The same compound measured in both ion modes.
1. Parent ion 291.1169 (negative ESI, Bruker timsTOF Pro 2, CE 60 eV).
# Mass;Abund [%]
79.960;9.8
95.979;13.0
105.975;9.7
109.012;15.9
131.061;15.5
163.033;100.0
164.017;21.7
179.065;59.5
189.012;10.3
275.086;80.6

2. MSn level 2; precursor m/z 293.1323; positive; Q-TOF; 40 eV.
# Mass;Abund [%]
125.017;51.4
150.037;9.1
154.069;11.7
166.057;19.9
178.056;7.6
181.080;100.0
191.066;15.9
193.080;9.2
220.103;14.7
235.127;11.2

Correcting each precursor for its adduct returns 292.1242 from 291.1169 as [M-H]-; 292.1250 from 293.1323 as [M+H]+.
Chemical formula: C15H20N2O2S. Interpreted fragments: from the [M+H]+ precursor, 220.103 C12H16N2S+, 191.066 C10H11N2S+, 181.080 C9H13N2S+, 166.057 C8H10N2S+, 125.017 C5H5N2S+. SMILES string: CC(C)(C)c1cc(NC(=O)COCC2CC2)c(C#N)s1.
